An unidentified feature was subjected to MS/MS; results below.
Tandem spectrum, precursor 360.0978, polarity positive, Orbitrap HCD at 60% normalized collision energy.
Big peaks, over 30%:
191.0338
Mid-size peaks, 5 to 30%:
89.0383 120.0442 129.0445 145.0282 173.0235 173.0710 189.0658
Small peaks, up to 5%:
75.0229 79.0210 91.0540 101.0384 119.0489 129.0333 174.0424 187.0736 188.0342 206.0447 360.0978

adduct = [M+H]+
formula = C20H13N3O4
smiles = CCc1nc2cc(-c3noc(-c4cc5ccccc5oc4=O)n3)ccc2o1
